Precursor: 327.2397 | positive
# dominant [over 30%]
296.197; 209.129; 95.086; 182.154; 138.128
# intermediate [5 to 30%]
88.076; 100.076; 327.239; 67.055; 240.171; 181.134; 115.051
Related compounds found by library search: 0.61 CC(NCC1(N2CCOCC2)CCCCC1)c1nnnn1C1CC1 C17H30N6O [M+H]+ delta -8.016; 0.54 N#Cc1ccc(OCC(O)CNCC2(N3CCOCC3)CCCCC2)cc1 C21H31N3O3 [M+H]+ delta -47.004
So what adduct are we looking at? [M+H]+
What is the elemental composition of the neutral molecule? C16H30N4O3
Which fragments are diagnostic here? 100.076 = methylene-morpholinium
Structure, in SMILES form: CNC(=O)NC(=O)C(C)NCC1(N2CCOCC2)CCCCC1
Identity: 3-methyl-1-[2-({[1-(morpholin-4-yl)cyclohexyl]methyl}amino)propanoyl]urea
Which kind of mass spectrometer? Bruker timsTOF Pro 2
Which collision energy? stepped 20/40/60 eV
CCS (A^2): 179.1
